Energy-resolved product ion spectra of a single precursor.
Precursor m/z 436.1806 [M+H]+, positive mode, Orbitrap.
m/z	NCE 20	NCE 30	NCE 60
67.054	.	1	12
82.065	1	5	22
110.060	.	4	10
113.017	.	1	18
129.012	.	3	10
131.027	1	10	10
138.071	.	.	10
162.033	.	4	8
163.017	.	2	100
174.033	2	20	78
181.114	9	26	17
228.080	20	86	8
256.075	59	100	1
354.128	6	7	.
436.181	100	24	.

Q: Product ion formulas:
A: 256.075 C10H14N3O3S+, 228.080 C9H14N3O2S+, 181.114 C10H14FN2+, 174.033 C5H8N3O2S+, 129.012 C4H5N2OS+, 110.060 C6H8NO+, 82.065 C5H8N+, 67.054 C5H7+
Q: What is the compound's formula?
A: C20H26FN5O3S
Q: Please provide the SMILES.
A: Cn1cnc(S(=O)(=O)N2CCC(C(=O)N3CCN(c4ccc(F)cc4)CC3)CC2)c1
Q: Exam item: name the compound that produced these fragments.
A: 1-(4-FLUOROPHENYL)-4-{1-[(1-METHYL-1H-IMIDAZOL-4-YL)SULFONYL]PIPERIDINE-4-CARBONYL}PIPERAZINE
